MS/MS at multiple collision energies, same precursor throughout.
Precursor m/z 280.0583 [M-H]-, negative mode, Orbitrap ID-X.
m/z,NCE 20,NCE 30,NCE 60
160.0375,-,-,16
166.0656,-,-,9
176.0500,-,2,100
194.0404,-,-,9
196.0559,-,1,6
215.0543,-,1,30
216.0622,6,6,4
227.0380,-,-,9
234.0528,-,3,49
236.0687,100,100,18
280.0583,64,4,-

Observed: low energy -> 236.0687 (C13H9F3N-) base peak; high energy -> 176.0500 (C13H6N-) base peak.
Product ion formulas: 236.0687 C13H9F3N-; 234.0528 C13H7F3N-; 215.0543 C13H7F2N-; 176.0500 C13H6N-; 160.0375 C7H5F3N-. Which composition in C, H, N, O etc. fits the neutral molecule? C14H10F3NO2. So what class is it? Benzene and substituted derivatives / Benzoic acids and derivatives. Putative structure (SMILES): O=C(O)c1ccccc1Nc1cccc(C(F)(F)F)c1. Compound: flufenamic acid.
